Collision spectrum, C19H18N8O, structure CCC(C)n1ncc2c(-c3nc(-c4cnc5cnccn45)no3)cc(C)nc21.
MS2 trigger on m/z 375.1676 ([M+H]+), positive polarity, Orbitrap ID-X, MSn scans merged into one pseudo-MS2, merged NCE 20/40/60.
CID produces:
m/z = 161.0456,375.1671,52.0181,145.0507,97.0395,79.0290,132.0555,80.0368,319.1049,106.0399,105.0446,63.0228
abundance = 1.00,0.23,0.21,0.19,0.19,0.15,0.10,0.09,0.08,0.06,0.05,0.05
assignment = -,C19H19N8O+,-,-,-,-,C7H6N3+,-,C15H11N8O+,-,-,-
